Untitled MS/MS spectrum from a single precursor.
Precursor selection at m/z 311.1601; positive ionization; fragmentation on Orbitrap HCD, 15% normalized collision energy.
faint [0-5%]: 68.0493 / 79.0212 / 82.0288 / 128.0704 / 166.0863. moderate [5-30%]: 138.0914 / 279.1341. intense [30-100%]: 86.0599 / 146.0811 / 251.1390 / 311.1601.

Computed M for [M+H]+: 311.1601 - 1.0073 = 310.1528
14 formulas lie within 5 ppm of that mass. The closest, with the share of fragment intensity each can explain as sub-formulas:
C15H22N2O5 -0.2 ppm, 99%
C10H23ClN6O3 +2.6 ppm, 84%
C9H23N6O4P +3.2 ppm, 90%
best_formula=C15H22N2O5 ppm_error=-0.2 rdbe=6
Peak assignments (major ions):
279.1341 C14H19N2O4+, loss of methanol (CH4O)
251.1390 C13H19N2O3+, loss of C2H4O2
146.0811 C6H12NO3+, loss of C9H11NO2
138.0914 C8H12NO+, loss of C7H11NO4
128.0704 C6H10NO2+, loss of C9H13NO3
86.0599 C4H8NO+, loss of C11H15NO4
Fragmentation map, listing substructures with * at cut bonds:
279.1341 *C(=O)C1CC(O)CN1C(=O)C(c1cc(C)no1)C(C)C
251.1390 *C1CC(O)CN1C(=O)C(c1cc(C)no1)C(C)C
146.0811 *N1CC(O)CC1C(=O)OC
138.0914 *C(c1cc(C)no1)C(C)C
What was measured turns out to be COC(=O)C1CC(O)CN1C(=O)C(c1cc(C)no1)C(C)C, i.e. C15H22N2O5.
